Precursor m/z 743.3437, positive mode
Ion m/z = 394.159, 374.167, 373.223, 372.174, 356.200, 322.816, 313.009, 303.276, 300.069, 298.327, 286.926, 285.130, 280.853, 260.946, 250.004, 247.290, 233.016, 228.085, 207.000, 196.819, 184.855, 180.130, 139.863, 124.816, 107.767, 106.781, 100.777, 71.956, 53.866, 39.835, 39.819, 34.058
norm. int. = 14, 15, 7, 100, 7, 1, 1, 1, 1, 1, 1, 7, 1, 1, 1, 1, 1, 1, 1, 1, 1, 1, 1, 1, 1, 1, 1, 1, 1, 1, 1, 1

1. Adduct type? [2M+H]+
2. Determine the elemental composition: C20H25N3O2S
3. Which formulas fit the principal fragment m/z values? 372.174 C20H26N3O2S+
4. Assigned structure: CCCn1c(SCC2CC3(CCC3)C(=O)O2)nnc1-c1cccc(C)c1
5. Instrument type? Bruker timsTOF Pro 2
6. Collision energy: 20/40/60 eV combined
7. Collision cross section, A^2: 259.1
